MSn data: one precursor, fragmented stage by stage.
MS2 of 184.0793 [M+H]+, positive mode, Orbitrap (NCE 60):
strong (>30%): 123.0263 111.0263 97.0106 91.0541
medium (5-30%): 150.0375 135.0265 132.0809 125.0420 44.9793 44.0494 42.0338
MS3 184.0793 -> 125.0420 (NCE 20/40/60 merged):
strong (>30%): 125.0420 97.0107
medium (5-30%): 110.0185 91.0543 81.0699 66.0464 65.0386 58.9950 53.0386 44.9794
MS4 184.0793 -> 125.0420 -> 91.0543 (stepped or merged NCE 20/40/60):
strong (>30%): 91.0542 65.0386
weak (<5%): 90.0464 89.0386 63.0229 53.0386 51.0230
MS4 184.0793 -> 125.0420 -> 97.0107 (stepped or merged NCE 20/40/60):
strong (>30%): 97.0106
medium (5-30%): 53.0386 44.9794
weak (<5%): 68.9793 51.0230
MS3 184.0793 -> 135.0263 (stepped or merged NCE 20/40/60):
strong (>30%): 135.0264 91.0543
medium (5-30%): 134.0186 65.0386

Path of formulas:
C9H14NOS+ -(C2H5NO)-> C7H9S+ -(H2S)-> C7H7+
C9H14NOS+ -(C2H5NO)-> C7H9S+ -(C2H4)-> C5H5S+
C9H14NOS+ -(CH7NO)-> C8H7S+
Which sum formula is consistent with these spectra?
C9H13NOS
Report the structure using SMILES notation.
CNCC1OCCc2ccsc21
Exam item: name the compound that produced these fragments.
Ulotaront
